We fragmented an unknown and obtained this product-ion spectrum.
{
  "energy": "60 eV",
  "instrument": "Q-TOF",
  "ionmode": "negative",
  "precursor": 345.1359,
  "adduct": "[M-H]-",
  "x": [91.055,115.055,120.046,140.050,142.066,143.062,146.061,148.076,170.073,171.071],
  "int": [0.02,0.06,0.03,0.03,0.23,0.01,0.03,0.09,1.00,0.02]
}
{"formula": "C20H18N4O2", "smiles": "O=C(Nc1ccc(-c2ccccc2)nn1)c1cc2c([nH]c1=O)CCCC2", "name": "2-oxo-N-(6-phenylpyridazin-3-yl)-1,2,5,6,7,8-hexahydroquinoline-3-carboxamide"}
